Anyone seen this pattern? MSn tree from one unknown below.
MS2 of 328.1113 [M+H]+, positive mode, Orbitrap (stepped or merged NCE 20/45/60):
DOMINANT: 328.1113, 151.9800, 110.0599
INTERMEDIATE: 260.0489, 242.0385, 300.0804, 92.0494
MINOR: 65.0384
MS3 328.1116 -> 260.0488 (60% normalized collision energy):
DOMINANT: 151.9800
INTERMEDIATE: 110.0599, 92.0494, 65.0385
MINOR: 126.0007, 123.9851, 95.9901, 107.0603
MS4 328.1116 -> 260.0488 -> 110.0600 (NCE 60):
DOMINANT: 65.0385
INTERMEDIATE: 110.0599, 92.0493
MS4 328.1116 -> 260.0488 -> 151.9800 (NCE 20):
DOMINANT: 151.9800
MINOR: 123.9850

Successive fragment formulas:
C17H18N3O2S+ -(C5H8)-> C12H10N3O2S+ -(C6H8N2)-> C6H2NO2S+
1. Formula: C17H17N3O2S
2. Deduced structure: O=c1c2sccc2n(CC2CCC2)c(=O)n1Cc1ccccn1
